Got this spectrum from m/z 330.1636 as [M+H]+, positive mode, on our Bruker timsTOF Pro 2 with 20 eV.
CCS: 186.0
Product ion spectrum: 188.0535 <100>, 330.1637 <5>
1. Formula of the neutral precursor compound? C18H23N3OS
2. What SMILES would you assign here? Cc1ncsc1-c1ccc(CN2CCNC(=O)C2C(C)C)cc1
3. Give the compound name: 4-{[4-(4-methyl-1,3-thiazol-5-yl)phenyl]methyl}-3-(propan-2-yl)piperazin-2-one
